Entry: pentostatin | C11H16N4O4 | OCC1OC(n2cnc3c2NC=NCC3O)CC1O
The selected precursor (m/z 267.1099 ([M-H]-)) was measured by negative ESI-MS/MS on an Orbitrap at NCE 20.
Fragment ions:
<peaks>
133.051 : 2 <C6H5N4->,
151.062 : 100 <C6H7N4O->,
177.078 : 8 <C8H9N4O->,
267.110 : 18 <C11H15N4O4->
</peaks>
